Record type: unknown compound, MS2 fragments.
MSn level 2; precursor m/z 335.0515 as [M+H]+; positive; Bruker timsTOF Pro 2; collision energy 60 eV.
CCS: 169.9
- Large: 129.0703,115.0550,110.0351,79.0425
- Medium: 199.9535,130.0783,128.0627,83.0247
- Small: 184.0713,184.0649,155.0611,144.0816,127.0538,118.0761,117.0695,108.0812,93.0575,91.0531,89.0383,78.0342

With [M+H]+ as the ion type, we get M = 335.0515 - 1.0073 = 334.0442.
The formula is C14H15BrN4O (+3.9 ppm, RDBE 9).
Key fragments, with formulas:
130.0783 C10H10+, loss of C4H6BrN4O
129.0703 C10H9+, loss of C4H7BrN4O
128.0627 C10H8+, loss of C4H8BrN4O
115.0550 C9H7+, loss of C5H9BrN4O
110.0351 C4H4N3O+, loss of C10H12BrN
Each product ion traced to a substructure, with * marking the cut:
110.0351 *C(=O)c1ncn(C)n1
Hence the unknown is Cn1cnc(C(=O)N2CCc3cc(C)c(Br)cc3C2)n1, corresponding to C14H15BrN4O.
